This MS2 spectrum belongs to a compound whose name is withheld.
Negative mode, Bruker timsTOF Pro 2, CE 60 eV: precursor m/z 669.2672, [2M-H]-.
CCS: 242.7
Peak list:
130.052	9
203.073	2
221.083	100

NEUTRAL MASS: 335.1369
PRECURSOR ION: C34H41N2O12-
FORMULA: C17H21NO6
RDBE: 8
SMILES: O=C(O)C1COCCN1C(=O)CCc1ccc2c(c1)OCCCO2
